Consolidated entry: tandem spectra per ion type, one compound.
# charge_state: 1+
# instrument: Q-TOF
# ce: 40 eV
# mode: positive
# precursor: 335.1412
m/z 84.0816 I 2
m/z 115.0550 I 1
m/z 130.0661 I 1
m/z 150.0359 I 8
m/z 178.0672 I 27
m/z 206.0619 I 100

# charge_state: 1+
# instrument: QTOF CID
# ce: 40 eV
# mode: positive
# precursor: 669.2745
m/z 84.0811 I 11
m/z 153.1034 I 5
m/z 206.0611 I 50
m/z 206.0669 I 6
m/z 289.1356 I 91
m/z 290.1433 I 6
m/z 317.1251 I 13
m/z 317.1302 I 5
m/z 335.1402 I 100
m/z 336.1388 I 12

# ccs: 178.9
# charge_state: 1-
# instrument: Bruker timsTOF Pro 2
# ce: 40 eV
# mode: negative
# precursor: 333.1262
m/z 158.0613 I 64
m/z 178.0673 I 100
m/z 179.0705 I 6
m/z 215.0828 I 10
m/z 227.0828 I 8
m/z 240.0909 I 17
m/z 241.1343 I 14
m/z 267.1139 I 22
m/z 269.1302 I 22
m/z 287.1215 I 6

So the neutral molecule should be 334.1339 from 335.1412 as [M+H]+; 334.1336 from 669.2745 as [2M+H]+; 334.1335 from 333.1262 as [M-H]-.
Q: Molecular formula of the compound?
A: C17H19FN2O4
Q: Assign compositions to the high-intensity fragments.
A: from the [2M+H]+ precursor, 335.1402 C17H20FN2O4+; 317.1302 C17H18FN2O3+; 206.0611 C11H9FNO2+; 84.0811 C5H10N+
Q: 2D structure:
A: O=C(O)C1CCCCN1C(=O)c1cc(N2CCCC2=O)ccc1F
Q: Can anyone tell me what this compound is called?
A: 1-[2-fluoro-5-(2-oxopyrrolidin-1-yl)benzoyl]piperidine-2-carboxylic acid
